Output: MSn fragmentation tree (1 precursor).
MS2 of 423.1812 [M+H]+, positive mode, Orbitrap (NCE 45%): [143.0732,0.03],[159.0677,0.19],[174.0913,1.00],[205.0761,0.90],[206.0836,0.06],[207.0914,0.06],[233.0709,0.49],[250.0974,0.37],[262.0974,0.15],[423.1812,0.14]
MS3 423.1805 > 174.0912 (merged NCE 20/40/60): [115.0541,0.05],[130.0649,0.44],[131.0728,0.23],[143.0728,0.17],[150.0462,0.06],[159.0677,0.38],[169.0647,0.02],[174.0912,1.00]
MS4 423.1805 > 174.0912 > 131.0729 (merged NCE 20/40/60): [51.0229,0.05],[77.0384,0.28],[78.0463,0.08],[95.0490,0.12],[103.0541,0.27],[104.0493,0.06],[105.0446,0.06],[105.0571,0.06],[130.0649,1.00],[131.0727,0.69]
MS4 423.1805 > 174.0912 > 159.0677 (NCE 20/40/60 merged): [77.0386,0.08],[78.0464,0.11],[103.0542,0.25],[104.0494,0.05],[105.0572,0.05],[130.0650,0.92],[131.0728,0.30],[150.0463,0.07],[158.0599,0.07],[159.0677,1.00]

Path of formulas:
C26H23N4O2+ -(C15H11N3O)-> C11H12NO+ -(C2H3O)-> C9H9N+
C26H23N4O2+ -(C15H11N3O)-> C11H12NO+ -(CH3)-> C10H9NO+
FORMULA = C26H22N4O2
CLASS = Organoheterocyclic compounds / Quinolines and derivatives
NAME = N-[2-(5-METHOXY-1H-INDOL-3-YL)ETHYL]-2-(PYRIDIN-2-YL)QUINOLINE-4-CARBOXAMIDE
SMILES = COc1ccc2[nH]cc(CCNC(=O)c3cc(-c4ccccn4)nc4ccccc34)c2c1
